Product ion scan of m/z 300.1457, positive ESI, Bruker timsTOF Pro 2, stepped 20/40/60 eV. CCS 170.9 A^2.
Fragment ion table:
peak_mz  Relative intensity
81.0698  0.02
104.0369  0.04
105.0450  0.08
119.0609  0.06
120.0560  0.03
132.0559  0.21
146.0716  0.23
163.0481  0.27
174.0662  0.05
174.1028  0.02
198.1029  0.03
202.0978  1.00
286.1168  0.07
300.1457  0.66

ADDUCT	[M+H]+
NEUTRAL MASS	299.1382
PRECURSOR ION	C15H18N5O2+
FRAGMENTS	202.0978 C11H12N3O+; 174.0662 C9H8N3O+; 146.0716 C8H8N3+; 132.0559 C7H6N3+; 119.0609 C7H7N2+; 105.0450 C6H5N2+; 104.0369 C6H4N2+
FORMULA	C15H17N5O2
RDBE	10
GROUPS	alcohol, aniline nitrogen, nitrile, pyridine, piperidine
SMILES	Cc1noc(CC2(O)CCCN(c3ccnc(C#N)c3)C2)n1
